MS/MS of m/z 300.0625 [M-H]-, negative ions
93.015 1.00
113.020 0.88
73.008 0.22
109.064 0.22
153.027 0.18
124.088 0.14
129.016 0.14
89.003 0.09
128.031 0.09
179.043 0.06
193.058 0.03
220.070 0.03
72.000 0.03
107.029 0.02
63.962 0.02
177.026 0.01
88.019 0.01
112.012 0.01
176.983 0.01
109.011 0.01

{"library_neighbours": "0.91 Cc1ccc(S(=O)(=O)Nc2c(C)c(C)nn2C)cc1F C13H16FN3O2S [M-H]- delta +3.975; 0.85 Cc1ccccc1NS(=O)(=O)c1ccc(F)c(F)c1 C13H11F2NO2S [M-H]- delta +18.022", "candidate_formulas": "C12H13F2N3O2S (+0.4 ppm), C17H16ClNS (+1.9 ppm), C9H12ClN7O3 (+2.5 ppm), C9H14F3N3O3S (-3.4 ppm), C9H17FNO7P (-9.6 ppm); 48 CHNOPSFCl formulas within 10 ppm", "formula": "C12H13F2N3O2S", "fragments": "124.088 C6H10N3-; 113.020 C6H3F2-; 93.015 C6H2F-; 73.008 C6H-", "smiles": "Cc1nn(C)c(NS(=O)(=O)c2cc(F)cc(F)c2)c1C", "instrument": "Bruker timsTOF Pro 2", "collision_energy": "60 eV", "ccs": "159.1"}
